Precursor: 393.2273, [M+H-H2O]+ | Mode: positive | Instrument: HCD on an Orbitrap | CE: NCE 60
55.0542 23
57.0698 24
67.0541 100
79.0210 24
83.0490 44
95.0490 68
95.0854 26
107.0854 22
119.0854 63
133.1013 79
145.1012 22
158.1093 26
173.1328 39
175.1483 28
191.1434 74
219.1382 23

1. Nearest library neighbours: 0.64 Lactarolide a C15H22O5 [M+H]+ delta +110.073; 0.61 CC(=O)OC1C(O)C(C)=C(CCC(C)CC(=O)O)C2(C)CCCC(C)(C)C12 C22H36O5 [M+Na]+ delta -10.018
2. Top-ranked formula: C22H34O7
3. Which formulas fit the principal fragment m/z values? 191.1434 C13H19O+; 158.1093 C12H14+; 133.1013 C10H13+; 119.0854 C9H11+; 95.0854 C7H11+; 95.0490 C6H7O+; 83.0490 C5H7O+; 67.0541 C5H7+
4. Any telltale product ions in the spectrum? 57.0698 = butyl cation
5. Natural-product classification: Terpenoids / Diterpenoids
6. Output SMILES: C=CC1(C)CC(=O)C2(O)C(C)(O1)C(OC(C)=O)C(O)C1C(C)(C)CCC(O)C12C
7. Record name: forskolin
